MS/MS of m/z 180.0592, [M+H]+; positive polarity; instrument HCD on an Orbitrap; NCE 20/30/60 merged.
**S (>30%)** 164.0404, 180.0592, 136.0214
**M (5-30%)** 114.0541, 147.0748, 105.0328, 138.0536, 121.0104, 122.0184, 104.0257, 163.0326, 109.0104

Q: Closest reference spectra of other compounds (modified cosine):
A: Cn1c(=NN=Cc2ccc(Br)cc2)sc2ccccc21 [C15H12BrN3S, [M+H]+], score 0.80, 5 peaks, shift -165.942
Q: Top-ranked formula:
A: C8H9N3S
Q: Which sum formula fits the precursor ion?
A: C8H10N3S+
Q: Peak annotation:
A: 164.0404 C8H8N2S+; 163.0326 C8H7N2S+
Q: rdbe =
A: 6
Q: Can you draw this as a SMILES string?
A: Cn1c(=NN)sc2ccccc21
Q: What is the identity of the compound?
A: Besthorn's hydrazone
